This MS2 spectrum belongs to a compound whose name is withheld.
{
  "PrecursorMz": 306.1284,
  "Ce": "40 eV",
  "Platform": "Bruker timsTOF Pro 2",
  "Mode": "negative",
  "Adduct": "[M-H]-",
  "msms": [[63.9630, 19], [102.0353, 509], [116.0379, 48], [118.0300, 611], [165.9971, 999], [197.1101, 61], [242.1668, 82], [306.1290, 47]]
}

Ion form [M-H]-; neutral M computed as 306.1284 + 1.0073 = 307.1357.
31 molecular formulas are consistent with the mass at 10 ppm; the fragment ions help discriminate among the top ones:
C15H21N3O2S +0.7 ppm, 97%
C10H16F3N7O -3.8 ppm, 53%
C17H22ClNO2 +5.8 ppm, 51%
C15H18FN3O3 +8.0 ppm, 53%
Unlike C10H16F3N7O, C15H21N3O2S can explain m/z 165.9971, namely as C7H4NO2S-.
Fragment-based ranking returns C15H21N3O2S; error = +0.7 ppm, RDBE = 7.
Fragment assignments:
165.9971 C7H4NO2S-, loss of C8H16N2
102.0353 C7H4N-, loss of C8H16N2O2S
Confirmed: CN(C)C1(CNS(=O)(=O)c2ccc(C#N)cc2)CCCC1 (C15H21N3O2S).
